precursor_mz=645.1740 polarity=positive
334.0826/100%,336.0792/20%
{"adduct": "[2M+Na]+", "formula": "C15H18ClNO4", "rdbe": "7", "instrument": "Bruker timsTOF Pro 2", "collision_energy": "20/40/60 eV combined", "ccs": "230.5"}
